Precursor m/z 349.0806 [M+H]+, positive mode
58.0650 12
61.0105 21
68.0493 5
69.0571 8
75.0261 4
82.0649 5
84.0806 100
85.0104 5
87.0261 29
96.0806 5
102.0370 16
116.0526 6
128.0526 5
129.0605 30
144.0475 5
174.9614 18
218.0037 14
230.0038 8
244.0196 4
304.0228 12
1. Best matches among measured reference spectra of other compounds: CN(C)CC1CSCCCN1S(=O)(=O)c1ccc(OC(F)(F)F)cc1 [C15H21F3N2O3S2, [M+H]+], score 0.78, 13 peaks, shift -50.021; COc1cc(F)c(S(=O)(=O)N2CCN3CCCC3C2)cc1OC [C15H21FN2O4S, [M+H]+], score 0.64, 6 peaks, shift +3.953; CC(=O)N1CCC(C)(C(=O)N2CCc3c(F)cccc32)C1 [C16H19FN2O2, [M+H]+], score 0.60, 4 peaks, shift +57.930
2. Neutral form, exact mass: 348.0733
3. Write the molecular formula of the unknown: C14H21ClN2O2S2
4. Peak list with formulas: 218.0037 C8H9ClNO2S+; 174.9614 C6H4ClO2S+; 129.0605 C6H11NS+; 102.0370 C4H8NS+; 87.0261 C4H7S+; 84.0806 C5H10N+; 61.0105 C2H5S+; 58.0650 C3H8N+
5. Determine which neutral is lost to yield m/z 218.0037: C6H13NS
6. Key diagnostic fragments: 58.0650 = dimethyliminium
7. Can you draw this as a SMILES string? CN(C)CC1CSCCCN1S(=O)(=O)c1cccc(Cl)c1
8. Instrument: Orbitrap ID-X
9. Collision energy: NCE 45%
